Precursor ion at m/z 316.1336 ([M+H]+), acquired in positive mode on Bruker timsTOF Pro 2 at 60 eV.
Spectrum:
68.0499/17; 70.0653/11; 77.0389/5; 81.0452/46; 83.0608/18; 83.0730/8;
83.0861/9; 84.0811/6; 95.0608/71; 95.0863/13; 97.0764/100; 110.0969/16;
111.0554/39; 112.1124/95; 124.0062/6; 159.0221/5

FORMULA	C13H21N3O4S
NAME	1-[(1,4-dimethyl-1H-pyrazol-5-yl)sulfonyl]azocane-2-carboxylic acid
SMILES	Cc1cnn(C)c1S(=O)(=O)N1CCCCCCC1C(=O)O
